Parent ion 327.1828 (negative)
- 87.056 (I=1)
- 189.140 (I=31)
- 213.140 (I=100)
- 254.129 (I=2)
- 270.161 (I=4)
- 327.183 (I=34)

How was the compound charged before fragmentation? [M-H]-. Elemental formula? C18H24N4O2. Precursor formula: C18H23N4O2-. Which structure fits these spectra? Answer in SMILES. CC1CCN(c2cccc(Nc3cc(=O)n(C)c(=O)n3C)c2)CC1. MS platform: Bruker timsTOF Pro 2. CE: 40 eV. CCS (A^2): 189.7.
